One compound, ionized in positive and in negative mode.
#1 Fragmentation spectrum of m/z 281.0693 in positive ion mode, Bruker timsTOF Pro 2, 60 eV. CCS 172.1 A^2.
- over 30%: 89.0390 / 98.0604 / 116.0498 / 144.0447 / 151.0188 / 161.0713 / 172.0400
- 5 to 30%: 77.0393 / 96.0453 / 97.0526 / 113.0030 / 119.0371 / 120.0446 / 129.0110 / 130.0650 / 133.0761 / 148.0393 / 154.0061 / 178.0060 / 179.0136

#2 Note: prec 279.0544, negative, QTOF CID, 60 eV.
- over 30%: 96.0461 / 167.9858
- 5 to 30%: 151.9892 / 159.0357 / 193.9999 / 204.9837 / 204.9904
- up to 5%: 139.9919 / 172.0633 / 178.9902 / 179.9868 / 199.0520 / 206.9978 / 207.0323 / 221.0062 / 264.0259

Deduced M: 280.0620 from 281.0693 as [M+H]+, 280.0617 from 279.0544 as [M-H]-.
What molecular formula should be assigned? C13H13ClN2O3. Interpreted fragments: from the [M-H]- precursor, 207.0323 C10H8ClN2O-; 199.0520 C11H7N2O2-; 167.9858 C7H3ClNO2-; 151.9892 C7H3ClNO-; 96.0461 C5H6NO-. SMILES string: n1c(C)oc(C(=O)Nc2ccc(Cl)c(OC)c2)c1C.
